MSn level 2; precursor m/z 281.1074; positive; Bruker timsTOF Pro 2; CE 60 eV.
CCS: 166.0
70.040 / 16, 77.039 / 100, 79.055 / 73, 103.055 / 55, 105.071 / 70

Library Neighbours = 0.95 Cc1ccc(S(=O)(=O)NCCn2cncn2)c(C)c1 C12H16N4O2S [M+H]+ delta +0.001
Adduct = [M+H]+
Formula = C12H16N4O2S
Fragments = 105.071 C8H9+; 103.055 C8H7+; 77.039 C6H5+; 70.040 C2H4N3+
Rdbe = 7
Smiles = n1cncn1CCNS(=O)(=O)c1ccc(C)c(C)c1
